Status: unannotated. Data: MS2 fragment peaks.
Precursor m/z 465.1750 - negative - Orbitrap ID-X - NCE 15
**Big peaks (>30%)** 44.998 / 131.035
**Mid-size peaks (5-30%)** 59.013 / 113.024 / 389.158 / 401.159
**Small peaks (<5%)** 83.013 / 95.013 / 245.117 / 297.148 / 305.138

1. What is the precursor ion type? [M+HCOO]-
2. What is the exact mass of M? 420.1784
3. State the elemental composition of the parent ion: C23H29O10-
4. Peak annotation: 131.035 C5H7O4-; 113.024 C5H5O3-; 44.998 CHO2-
5. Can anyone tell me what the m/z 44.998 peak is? CHO2-
6. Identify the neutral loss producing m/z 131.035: C18H22O6
7. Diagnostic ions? 59.013 = acetate or sugar cross-ring ion
8. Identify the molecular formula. C22H28O8
9. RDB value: 9
10. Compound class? Lipids and lipid-like molecules / Prenol lipids
11. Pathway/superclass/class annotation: Terpenoids; Sesquiterpenoids; Germacrane sesquiterpenoids
12. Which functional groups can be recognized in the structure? ester; lactone; alcohol
13. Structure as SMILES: O1C(=O)C(=C)C2C1C=C(C)C(OC(C)=O)CC=C(C)CC2OC(=O)C(=CCO)CO
